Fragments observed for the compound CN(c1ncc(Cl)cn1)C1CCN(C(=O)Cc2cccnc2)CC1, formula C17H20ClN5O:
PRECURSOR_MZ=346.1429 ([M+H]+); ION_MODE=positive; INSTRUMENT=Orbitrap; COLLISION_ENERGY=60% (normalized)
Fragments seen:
strong (>30%): 84.0809 [C5H10N+] 120.0448 [C7H6NO+]
medium (5-30%): 55.0543 [C4H7+] 56.0496 [C3H6N+] 92.0497 [C6H6N+] 144.0329 [C5H7ClN3+]
weak (<5%): 42.0340 [C2H4N+] 65.0387 [C5H5+] 67.0543 [C5H7+] 93.0575 [C6H7N+] 149.0715 [C8H9N2O+] 203.1190
